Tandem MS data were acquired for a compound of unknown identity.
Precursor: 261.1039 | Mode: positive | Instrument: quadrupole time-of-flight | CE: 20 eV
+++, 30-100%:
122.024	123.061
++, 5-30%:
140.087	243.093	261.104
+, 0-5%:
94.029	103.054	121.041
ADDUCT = [M+H]+
FORMULA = C14H13FN2O2
NAME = N-[2-(4-fluorophenyl)ethyl]-2-hydroxypyridine-3-carboxamide
SMILES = O=C(NCCc1ccc(F)cc1)c1cccnc1O
